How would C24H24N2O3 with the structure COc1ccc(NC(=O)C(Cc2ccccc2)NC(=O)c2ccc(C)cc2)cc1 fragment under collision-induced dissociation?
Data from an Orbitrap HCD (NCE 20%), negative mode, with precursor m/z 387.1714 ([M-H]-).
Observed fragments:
107.037 28
134.060 170
237.078 122
252.101 999
264.101 63
387.169 305
